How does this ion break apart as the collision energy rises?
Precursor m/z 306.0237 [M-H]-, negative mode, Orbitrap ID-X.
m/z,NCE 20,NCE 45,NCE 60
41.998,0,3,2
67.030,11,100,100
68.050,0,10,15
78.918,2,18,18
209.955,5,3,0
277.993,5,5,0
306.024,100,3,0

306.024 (C13H13BrN3O-) rules the low-energy spectrum, and 67.030 (C3H3N2-) rules the high-energy one.
{"fragments": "78.918 Br-; 67.030 C3H3N2-", "formula": "C13H14BrN3O", "smiles": "CCn1nccc1C(=O)Nc1ccc(Br)c(C)c1"}
